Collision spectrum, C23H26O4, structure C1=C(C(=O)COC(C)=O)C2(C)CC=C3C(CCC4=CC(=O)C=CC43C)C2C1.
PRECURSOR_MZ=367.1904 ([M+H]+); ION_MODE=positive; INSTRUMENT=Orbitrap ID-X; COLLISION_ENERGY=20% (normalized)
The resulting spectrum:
101.0233 7
121.0649 7
139.0754 10
147.0806 59
151.0755 46
163.0754 7
171.0807 15
173.0964 100
187.1120 13
289.1595 15
307.1696 10
367.1911 21
